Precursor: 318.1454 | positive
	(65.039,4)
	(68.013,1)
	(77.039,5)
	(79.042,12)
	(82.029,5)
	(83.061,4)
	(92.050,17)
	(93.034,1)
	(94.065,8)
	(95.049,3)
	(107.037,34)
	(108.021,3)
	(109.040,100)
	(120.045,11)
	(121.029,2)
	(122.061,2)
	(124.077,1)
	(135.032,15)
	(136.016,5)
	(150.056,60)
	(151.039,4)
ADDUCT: [M+H]+
CANDIDATE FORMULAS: C10H25Cl2N5O2 (-1.3 ppm), C16H19N3O4 (+1.8 ppm), C16H19F4NO (-6.8 ppm), C12H25ClFNO5 (-7.6 ppm); 41 CHNOPSFCl formulas within 10 ppm
FORMULA: C16H19N3O4
FRAGMENTS: 150.056 C8H8NO2+; 135.032 C7H5NO2+; 109.040 C5H5N2O+; 107.037 C6H5NO+; 92.050 C6H6N+
SMILES: COc1cc(NC(=O)c2cn(C(C)C)nc2C)ccc1C(=O)O
INSTRUMENT: Bruker timsTOF Pro 2
COLLISION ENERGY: 60 eV
CCS: 177.5
